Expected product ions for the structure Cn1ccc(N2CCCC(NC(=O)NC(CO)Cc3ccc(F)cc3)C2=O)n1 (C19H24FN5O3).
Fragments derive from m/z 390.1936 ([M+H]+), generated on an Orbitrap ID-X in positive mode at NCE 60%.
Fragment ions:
55.0540 2
70.0648 19
98.0709 17
108.0553 2
109.0445 10
110.0709 2
150.1022 100
177.1133 35
178.0972 5
221.1032 3
